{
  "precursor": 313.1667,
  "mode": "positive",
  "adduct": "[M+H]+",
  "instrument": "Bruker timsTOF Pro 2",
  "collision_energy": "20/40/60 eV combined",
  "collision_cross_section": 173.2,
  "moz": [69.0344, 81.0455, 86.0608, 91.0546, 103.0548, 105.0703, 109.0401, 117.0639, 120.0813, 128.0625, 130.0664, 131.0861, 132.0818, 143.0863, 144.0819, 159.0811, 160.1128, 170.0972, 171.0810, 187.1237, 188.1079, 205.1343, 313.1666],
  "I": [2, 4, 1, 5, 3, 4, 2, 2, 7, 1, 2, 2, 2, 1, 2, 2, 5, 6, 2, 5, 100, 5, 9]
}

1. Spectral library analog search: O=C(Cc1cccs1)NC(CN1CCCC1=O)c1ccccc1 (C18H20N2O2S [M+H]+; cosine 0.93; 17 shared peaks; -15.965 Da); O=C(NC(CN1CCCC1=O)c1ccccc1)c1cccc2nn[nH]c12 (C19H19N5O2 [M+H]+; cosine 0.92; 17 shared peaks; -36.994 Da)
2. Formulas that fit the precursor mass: C14H29FO2S2 (+0.4 ppm), C17H20N4O2 (+2.6 ppm), C13H25FO7 (+3.2 ppm), C16H25ClN2O2 (-3.3 ppm), C16H24O6 (+6.8 ppm); 31 CHNOPSFCl formulas within 10 ppm
3. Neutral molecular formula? C17H20N4O2
4. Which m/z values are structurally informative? 91.0546 = benzyl/tropylium
5. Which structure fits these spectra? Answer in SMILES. O=C(Cc1ccn[nH]1)NC(CN1CCCC1=O)c1ccccc1
6. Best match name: N-[2-(2-oxopyrrolidin-1-yl)-1-phenylethyl]-2-(1H-pyrazol-5-yl)acetamide
